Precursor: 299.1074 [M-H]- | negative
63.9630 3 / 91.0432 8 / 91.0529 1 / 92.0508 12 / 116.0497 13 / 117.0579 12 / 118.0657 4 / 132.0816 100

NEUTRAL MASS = 300.1144
FORMULA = C13H20N2O4S
FRAGMENTS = 132.0816 C9H10N-; 116.0497 C8H6N-; 92.0508 C6H6N-
SMILES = CCN(C)S(=O)(=O)Nc1ccc(C(C)CC(=O)O)cc1
NAME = 3-(4-{[ethyl(methyl)sulfamoyl]amino}phenyl)butanoic acid
INSTRUMENT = Bruker timsTOF Pro 2
COLLISION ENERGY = 60 eV
CCS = 171.6
